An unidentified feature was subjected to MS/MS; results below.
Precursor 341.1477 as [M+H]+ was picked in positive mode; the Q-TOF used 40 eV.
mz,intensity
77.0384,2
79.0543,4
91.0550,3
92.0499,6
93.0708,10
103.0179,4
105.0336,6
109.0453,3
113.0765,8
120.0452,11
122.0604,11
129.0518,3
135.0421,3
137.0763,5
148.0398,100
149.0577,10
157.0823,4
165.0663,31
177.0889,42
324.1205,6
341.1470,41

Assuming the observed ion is [M+H]+, M is 341.1477 - 1.0073 = 340.1404 Da.
61 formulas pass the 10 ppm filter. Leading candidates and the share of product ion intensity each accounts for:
C10H19F3N8S -0.4 ppm, 100%
C12H17FN8O3 -1.0 ppm, 100%
C17H19F3N2O2 +1.6 ppm, 100%
C17H19F3N2O2 and C10H19F3N8S tie on the fragments. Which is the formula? C17H19F3N2O2 (+1.6 ppm, RDBE 8).
Fragments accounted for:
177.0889 C9H12F3+, loss of C8H8N2O2
165.0663 C8H9N2O2+, loss of C9H11F3
149.0577 C7H8F3+, loss of C10H12N2O2
148.0398 C8H6NO2+, loss of C9H14F3N
122.0604 C7H8NO+, loss of C10H12F3NO
105.0336 C7H5O+, loss of C10H15F3N2O; benzoyl
92.0499 C6H6N+, loss of C11H14F3NO2
The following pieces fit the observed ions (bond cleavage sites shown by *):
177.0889 *C1CCC(*)CC(CC(F)(F)F)C1
165.0663 *N(*)C(=O)c1cccc(C(N)=O)c1
148.0398 *C(=O)c1cccc(C(N)=O)c1
122.0604 *c1cccc(C(N)=O)c1
All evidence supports C17H19F3N2O2 with the connectivity NC(=O)c1cccc(C(=O)N2C3CCC2CC(CC(F)(F)F)C3)c1.
